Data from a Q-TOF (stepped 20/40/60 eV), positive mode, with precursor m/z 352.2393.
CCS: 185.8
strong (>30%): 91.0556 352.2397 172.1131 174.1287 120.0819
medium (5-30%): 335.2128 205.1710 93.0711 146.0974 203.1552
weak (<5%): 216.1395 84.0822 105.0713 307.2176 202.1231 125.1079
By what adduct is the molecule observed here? [M+H]+
Mass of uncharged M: 351.2311
What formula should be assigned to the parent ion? C22H30N3O+
Base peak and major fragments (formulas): 335.2128 C22H27N2O+, 205.1710 C13H21N2+, 174.1287 C12H16N+, 172.1131 C12H14N+, 146.0974 C10H12N+, 120.0819 C8H10N+, 93.0711 C7H9+, 91.0556 C7H7+
Which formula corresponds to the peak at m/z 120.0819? C8H10N+
Which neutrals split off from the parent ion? H3N (ammonia) to 335.2128
Q: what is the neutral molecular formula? C22H29N3O
Ring/double-bond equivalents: 10
Molecular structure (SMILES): Cc1ccccc1C(N)C(=O)N(C)C1CCN(Cc2ccccc2)CC1
Substance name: 2-amino-N-(1-benzylpiperidin-4-yl)-N-methyl-2-(2-methylphenyl)acetamide
